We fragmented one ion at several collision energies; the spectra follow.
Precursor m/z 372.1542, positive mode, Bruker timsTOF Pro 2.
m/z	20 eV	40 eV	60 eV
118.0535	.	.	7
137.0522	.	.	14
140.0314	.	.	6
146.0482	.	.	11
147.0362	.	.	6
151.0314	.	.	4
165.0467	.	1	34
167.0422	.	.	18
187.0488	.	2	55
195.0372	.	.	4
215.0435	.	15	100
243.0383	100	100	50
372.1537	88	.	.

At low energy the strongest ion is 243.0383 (C10H6F3N2O2+), but at high energy 215.0435 (C9H6F3N2O+) outgrows it.
1. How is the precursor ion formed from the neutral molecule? [M+H]+
2. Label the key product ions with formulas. 243.0383 C10H6F3N2O2+; 215.0435 C9H6F3N2O+; 187.0488 C8H6F3N2+
3. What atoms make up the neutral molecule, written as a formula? C17H20F3N3O3
4. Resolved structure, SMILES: C1CC(C)(COC)CN1C(=O)c1ccc2c(c1)[nH]c(=O)n2CC(F)(F)F
